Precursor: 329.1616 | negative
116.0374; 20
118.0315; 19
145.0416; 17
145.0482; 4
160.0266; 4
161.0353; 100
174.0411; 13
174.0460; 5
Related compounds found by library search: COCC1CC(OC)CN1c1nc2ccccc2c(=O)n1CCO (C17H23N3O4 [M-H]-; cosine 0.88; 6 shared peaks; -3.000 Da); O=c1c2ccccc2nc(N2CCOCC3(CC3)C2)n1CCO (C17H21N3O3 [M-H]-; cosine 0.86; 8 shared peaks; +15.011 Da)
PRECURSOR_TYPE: [M-H]-
Molecular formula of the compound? C17H22N4O3
What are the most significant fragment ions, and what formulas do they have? 145.0416 C8H5N2O-
Give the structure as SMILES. CN(C)C(=O)C1CCN(c2nc3ccccc3c(=O)n2CCO)C1
Which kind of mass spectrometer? Bruker timsTOF Pro 2
Collision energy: 60 eV
Collision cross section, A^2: 177.0
